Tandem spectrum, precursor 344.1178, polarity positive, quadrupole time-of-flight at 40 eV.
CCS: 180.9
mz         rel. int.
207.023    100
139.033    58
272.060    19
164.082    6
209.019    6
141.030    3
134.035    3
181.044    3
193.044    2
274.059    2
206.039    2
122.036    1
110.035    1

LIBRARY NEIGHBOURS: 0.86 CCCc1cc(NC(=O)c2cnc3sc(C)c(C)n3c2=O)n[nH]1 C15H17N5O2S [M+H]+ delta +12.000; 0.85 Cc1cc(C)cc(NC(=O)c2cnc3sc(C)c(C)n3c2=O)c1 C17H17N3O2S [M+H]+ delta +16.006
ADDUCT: [M+H]+
CANDIDATE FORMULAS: C16H17N5O2S (+0.7 ppm), C13H18FN5O3S (-2.7 ppm), C13H15F2N5O4 (+3.8 ppm), C11H23FN3O4PS (-7.5 ppm); 69 CHNOPSFCl formulas within 10 ppm
FORMULA: C16H17N5O2S
FRAGMENTS: 272.060 C12H10N5OS+, 207.023 C9H7N2O2S+, 164.082 C8H10N3O+, 139.033 C6H7N2S+
SMILES: Cc1sc2ncc(C(=O)Nc3ccnn3CC3CC3)c(=O)n2c1C
NAME: N-[1-(cyclopropylmethyl)-1H-pyrazol-5-yl]-2,3-dimethyl-5-oxo-5H-[1,3]thiazolo[3,2-a]pyrimidine-6-carboxamide
